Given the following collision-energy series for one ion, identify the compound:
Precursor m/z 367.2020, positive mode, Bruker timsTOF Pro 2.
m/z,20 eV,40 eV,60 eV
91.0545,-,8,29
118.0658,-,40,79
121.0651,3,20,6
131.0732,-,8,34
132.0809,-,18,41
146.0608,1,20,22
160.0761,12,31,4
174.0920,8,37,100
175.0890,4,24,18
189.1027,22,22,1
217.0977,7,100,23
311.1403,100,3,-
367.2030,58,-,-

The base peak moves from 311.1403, C18H19N2O3+, at the lowest energy to 174.0920, C11H12NO+, at the highest.
Adduct	[M+H]+
Fragments	311.1403 C18H19N2O3+, 217.0977 C12H13N2O2+, 189.1027 C11H13N2O+, 175.0890 C10H11N2O+, 174.0920 C11H12NO+, 160.0761 C10H10NO+, 146.0608 C9H8NO+, 132.0809 C9H10N+
Formula	C22H26N2O3
Smiles	CCC(C)c1ccccc1OCC(=O)N1CCCc2c(C(N)=O)cccc21
